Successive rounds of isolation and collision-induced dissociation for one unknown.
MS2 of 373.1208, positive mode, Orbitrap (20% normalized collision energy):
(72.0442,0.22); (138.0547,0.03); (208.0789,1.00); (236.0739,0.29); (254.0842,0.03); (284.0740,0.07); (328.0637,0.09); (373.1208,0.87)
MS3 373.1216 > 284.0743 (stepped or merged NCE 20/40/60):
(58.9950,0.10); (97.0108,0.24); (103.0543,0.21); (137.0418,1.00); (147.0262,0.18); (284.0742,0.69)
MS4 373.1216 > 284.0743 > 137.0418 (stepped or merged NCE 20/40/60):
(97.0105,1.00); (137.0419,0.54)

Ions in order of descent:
C19H21N2O4S+ -(C3H7NO2)-> C16H14NO2S+ -(C8H5NO2)-> C8H9S+
Adduct: [M+H]+
Formula: C19H20N2O4S
Smiles: CN(C)C(=O)c1cc2c(s1)CCC(C(=O)Nc1ccc3c(c1)OCO3)C2
Name: N5-(2H-1,3-BENZODIOXOL-5-YL)-N2,N2-DIMETHYL-4,5,6,7-TETRAHYDRO-1-BENZOTHIOPHENE-2,5-DICARBOXAMIDE
